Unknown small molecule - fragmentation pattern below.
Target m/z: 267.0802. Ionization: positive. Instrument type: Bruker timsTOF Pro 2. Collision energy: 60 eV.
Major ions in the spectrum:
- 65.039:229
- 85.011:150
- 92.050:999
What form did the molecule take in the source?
[M+H]+
Give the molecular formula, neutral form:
C12H14N2O3S
Propose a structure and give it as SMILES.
Cc1cccc(C(=O)NC2(C(=O)O)CCSC2)n1
